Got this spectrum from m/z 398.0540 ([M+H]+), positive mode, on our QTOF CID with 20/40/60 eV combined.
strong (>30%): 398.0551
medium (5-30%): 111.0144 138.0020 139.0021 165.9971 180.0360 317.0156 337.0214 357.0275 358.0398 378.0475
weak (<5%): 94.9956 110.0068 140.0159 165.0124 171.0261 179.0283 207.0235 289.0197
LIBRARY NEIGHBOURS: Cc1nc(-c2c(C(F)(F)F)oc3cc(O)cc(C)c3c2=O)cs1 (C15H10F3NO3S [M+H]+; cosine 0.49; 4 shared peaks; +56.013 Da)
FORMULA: C17H14ClF2N3O2S
RDBE: 11
SMILES: Cc1c(C(=O)NCC(F)(F)c2ccc(Cl)cc2)sc2ncn(C)c(=O)c12
